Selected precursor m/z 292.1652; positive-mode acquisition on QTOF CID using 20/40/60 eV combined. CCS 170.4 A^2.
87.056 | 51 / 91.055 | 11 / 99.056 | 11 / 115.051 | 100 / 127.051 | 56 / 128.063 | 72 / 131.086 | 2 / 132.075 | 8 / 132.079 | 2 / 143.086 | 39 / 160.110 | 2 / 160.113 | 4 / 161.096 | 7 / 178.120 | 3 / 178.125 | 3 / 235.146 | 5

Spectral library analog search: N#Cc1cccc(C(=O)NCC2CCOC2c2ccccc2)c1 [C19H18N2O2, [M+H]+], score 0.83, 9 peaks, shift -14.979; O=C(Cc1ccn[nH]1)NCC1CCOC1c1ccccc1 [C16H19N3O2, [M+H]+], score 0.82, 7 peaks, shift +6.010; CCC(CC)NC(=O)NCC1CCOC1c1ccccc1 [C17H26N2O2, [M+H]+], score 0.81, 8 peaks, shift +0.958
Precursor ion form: [M+H]+
Calculate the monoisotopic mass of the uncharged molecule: 291.1583
Give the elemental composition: C15H21N3O3
Any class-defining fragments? 91.055 = benzyl/tropylium
What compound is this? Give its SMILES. NCC(=O)NCC(=O)NCC1CCOC1c1ccccc1
What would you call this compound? 2-amino-N-[({[(2S,3R)-2-phenyloxolan-3-yl]methyl}carbamoyl)methyl]acetamide
